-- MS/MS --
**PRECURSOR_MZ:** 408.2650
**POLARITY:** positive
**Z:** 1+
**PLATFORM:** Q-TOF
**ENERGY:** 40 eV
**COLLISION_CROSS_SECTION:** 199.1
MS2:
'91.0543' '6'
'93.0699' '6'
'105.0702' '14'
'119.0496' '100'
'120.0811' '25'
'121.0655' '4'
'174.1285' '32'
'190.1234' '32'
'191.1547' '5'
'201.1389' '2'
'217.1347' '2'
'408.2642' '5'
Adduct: [M+H]+
Formula: C25H33N3O2
Fragments: 191.1547 C12H19N2+, 190.1234 C12H16NO+, 174.1285 C12H16N+, 120.0811 C8H10N+, 119.0496 C8H7O+, 105.0702 C8H9+, 93.0699 C7H9+, 91.0543 C7H7+
Diagnostic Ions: 91.0543 = benzyl/tropylium
Smiles: Cc1cccc(C(=O)NC(C(=O)NCc2ccccc2CN2CCCC2)C(C)C)c1
